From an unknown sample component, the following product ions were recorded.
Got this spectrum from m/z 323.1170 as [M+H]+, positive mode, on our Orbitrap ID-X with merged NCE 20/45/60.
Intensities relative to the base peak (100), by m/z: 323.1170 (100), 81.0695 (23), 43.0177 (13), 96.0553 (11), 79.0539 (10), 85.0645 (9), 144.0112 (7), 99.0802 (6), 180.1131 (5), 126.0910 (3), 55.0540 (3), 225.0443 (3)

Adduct [M+H]+ -> M = 323.1170 - 1.0073 = 322.1097 Da
Mass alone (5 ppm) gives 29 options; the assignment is C14H18N4O3S, error -0.7 ppm, RDBE 8.
The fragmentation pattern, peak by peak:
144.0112 C5H6NO2S+, loss of C9H13N3O
99.0802 C6H11O+, loss of C8H8N4O2S
96.0553 C4H6N3+, loss of C10H13NO3S
85.0645 C5H9O+, loss of C9H10N4O2S
81.0695 C6H9+, loss of C8H10N4O3S
79.0539 C6H7+, loss of C8H12N4O3S
43.0177 C2H3O+, loss of C12H16N4O2S
Cleavage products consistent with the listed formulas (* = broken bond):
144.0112 *S(=O)(=O)c1cccnc1
99.0802 *CC1CCCCO1
96.0553 *Cn1cc(N*)cn1
85.0645 *C1CCCCO1
Spectrum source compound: O=S(=O)(Nc1cnn(CC2CCCCO2)c1)c1cccnc1, C14H18N4O3S.
